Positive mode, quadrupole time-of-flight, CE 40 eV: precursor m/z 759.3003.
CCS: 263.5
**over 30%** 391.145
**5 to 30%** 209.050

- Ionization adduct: [2M+Na]+
- Monoisotopic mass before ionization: 368.1548
- What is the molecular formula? C18H22F2N2O4
- Unsaturation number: 8
